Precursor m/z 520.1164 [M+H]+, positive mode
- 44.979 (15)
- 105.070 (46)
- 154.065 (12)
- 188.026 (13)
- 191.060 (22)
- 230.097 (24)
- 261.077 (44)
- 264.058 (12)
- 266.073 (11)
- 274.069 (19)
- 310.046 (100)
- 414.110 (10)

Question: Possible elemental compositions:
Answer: C21H28Cl2N3O6P (-0.3 ppm), C29H26ClNO2S2 (-0.4 ppm), C20H19F5N5O4P (-0.7 ppm), C25H24F2NO5PS (+2.0 ppm); 260 CHNOPSFCl formulas within 5 ppm
Question: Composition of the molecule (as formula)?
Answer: C29H26ClNO2S2
Question: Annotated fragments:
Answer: 310.046 C18H13ClNS+; 274.069 C18H12NS+; 261.077 C15H17S2+; 230.097 C17H12N+; 105.070 C8H9+
Question: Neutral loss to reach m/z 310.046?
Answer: C11H14O2S
Question: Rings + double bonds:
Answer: 17
Question: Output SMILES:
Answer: O=C(O)CCSC(SCCc1ccccc1)c1ccc(C=Cc2ccnc3cc(Cl)ccc23)cc1
Question: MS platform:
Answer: Orbitrap ID-X, MSn scans merged into one pseudo-MS2
Question: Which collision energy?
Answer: NCE 20/40/45/60 merged
